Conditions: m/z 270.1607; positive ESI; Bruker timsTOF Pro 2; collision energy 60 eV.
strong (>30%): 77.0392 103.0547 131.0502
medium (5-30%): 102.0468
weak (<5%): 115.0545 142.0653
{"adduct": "[M+H]+", "formula": "C16H19N3O", "smiles": "CCn1cc(NC(=O)c2ccc(C3CCC3)cc2)cn1"}
